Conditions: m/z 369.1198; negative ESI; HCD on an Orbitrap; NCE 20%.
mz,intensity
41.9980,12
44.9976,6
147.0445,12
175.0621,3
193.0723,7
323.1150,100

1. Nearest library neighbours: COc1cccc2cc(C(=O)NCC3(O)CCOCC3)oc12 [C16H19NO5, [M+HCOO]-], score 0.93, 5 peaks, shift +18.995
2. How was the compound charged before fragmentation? [M+HCOO]-
3. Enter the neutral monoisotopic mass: 324.1222
4. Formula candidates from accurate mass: C9H20N6O5S (0.0 ppm), C17H16N4O3 (-2.0 ppm), C11H21ClF4N2O2 (-3.6 ppm), C10H22ClN6O2P (-4.4 ppm), C12H19F3N4OS (-4.8 ppm); 28 CHNOPSFCl formulas within 5 ppm
5. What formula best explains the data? C17H16N4O3
6. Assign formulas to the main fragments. 323.1150 C17H15N4O3-; 175.0621 C8H7N4O-; 147.0445 C9H7O2-; 41.9980 CNO-
7. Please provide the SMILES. COc1cccc2cc(C(=O)NC3CN(c4cnccn4)C3)oc12
